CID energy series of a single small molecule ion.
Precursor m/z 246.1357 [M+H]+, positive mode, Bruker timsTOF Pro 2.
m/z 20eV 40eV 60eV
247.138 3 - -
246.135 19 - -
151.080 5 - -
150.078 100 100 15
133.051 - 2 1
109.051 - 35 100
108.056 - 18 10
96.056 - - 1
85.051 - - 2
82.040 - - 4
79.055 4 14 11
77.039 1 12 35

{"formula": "C12H15N5O", "name": "[(1R,4S)-4-({5-methyl-[1,2,4]triazolo[1,5-a]pyrimidin-7-yl}amino)cyclopent-2-en-1-yl]methanol", "smiles": "Cc1cc(NC2C=CC(CO)C2)n2ncnc2n1"}
